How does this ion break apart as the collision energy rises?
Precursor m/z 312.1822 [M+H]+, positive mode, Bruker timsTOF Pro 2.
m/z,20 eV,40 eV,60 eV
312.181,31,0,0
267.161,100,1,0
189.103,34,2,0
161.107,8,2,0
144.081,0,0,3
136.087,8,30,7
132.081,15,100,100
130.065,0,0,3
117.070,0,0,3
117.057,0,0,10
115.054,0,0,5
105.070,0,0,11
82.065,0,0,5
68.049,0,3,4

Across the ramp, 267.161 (C16H19N4+) is the base peak at the low end and 132.081 (C9H10N+) at the high end.
fragments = 267.161 C16H19N4+, 189.103 C11H13N2O+, 136.087 C7H10N3+, 132.081 C9H10N+, 117.057 C8H7N+, 105.070 C8H9+
formula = C17H21N5O
smiles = Cn1c(CN2CCc3ccccc3C2C(N)=O)nnc1C1CC1
